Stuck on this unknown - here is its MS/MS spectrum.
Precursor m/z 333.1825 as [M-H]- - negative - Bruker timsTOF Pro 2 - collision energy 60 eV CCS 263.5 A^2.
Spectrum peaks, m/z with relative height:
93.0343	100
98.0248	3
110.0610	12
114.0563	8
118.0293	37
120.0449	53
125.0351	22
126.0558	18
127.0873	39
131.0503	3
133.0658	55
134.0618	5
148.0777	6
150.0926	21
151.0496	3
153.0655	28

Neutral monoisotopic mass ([M-H]-): 333.1825 + 1.0073 = 334.1898 Da
27 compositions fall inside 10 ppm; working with C18H26N2O4 (+1.6 ppm; RDBE 7).
Peak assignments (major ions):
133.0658 C9H9O-, loss of C9H16N2O3
127.0873 C6H11N2O-, loss of C12H14O3
120.0449 C7H6NO-, loss of C11H19NO3
118.0293 C7H4NO-, loss of C11H21NO3
93.0343 C6H5O-, loss of C12H20N2O3
Taken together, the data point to c1ccc(OCC)c(C(CC)NC(=O)CN2CCCC2C(=O)O)c1 (C18H26N2O4).
